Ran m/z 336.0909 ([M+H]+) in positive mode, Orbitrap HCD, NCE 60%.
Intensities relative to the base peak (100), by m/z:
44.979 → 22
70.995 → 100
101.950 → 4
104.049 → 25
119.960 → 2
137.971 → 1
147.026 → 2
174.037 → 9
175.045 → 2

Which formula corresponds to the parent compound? C17H13N5OS. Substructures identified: benzene ring; thiazole. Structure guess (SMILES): c1ccc(-c2nc(COc3cccc(-n4cnnn4)c3)cs2)cc1.
